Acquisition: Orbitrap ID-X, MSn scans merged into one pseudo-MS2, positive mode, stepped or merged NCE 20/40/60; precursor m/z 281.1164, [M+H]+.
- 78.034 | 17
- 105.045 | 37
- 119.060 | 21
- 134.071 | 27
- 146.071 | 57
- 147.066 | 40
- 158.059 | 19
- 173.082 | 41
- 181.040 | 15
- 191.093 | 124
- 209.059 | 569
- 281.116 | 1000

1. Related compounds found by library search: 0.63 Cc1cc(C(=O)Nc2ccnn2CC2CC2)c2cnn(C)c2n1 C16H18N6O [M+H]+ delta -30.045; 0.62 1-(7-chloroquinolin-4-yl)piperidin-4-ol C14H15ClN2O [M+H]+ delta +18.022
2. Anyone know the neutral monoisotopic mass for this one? 280.1091
3. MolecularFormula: C13H17ClN4O
4. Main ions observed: 209.059 C9H10ClN4+, 173.082 C9H9N4+, 146.071 C8H8N3+
5. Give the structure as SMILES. Cc1nn(C)c2nc(N3CCC(O)CC3)cc(Cl)c12
